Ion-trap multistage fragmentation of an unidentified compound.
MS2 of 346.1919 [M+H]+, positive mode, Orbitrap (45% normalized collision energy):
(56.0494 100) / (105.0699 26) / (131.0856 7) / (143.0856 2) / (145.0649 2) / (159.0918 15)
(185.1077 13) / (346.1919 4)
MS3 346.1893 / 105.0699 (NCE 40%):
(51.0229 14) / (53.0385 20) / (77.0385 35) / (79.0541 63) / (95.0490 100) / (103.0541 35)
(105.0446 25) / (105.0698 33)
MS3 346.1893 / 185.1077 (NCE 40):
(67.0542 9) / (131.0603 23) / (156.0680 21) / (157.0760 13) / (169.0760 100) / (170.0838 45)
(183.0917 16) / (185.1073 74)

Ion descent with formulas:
C22H24N3O+, minus C14H15N3O gives C8H9+
C22H24N3O+, minus C10H11NO gives C12H13N2+
{"formula": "C22H23N3O", "smiles": "N1(C(=O)Cc2cccc(C)c2)CC(n2c(C3CC3)nc3ccccc32)C1"}
